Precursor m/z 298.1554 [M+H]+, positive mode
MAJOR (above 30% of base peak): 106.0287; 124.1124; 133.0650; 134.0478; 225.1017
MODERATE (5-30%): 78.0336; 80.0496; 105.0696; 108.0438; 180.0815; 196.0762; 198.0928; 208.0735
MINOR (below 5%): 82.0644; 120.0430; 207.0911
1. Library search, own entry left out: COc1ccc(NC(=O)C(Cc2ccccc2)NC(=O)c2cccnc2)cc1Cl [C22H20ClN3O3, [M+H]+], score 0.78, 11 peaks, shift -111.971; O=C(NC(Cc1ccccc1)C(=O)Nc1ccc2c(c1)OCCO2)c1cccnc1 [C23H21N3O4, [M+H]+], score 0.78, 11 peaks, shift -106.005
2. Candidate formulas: C8H21FN7O2P (+1.0 ppm), C17H19N3O2 (+1.3 ppm), C12H22F3N3S (-1.8 ppm), C11H21F2N3O4 (-6.4 ppm); 22 CHNOPSFCl formulas within 10 ppm
3. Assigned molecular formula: C17H19N3O2
4. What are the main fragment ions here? 225.1017 C14H13N2O+, 133.0650 C9H9O+, 106.0287 C6H4NO+
5. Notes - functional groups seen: amide, benzene ring, pyridine
6. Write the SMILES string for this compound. n1cccc(C(=O)NC(Cc2ccccc2)C(=O)N(C)C)c1
7. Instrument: Bruker timsTOF Pro 2
8. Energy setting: 40 eV
9. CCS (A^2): 176.8
